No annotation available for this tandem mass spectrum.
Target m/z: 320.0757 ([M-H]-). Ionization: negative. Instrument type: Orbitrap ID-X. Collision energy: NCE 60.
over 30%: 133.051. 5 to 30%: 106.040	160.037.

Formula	C14H10F3N5O
Name	3-{[1,2,4]TRIAZOLO[1,5-A]PYRIDIN-8-YL}-1-[3-(TRIFLUOROMETHYL)PHENYL]UREA
Smiles	O=C(Nc1cccc(C(F)(F)F)c1)Nc1cccn2ncnc12
